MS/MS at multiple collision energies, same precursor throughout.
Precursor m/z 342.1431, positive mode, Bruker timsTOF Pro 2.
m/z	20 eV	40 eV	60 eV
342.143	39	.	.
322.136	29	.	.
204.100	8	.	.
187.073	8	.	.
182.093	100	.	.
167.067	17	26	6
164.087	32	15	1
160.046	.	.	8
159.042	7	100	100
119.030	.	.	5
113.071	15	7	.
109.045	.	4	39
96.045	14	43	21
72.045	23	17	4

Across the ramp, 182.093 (C8H12N3O2+) is the base peak at the low end and 159.042 (C8H6F3+) at the high end.
Q: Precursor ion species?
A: [M+H]+
Q: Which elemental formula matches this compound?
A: C16H18F3N3O2
Q: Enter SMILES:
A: Cc1cc(CNC(=O)NC(C)Cc2ccc(C(F)(F)F)cc2)on1
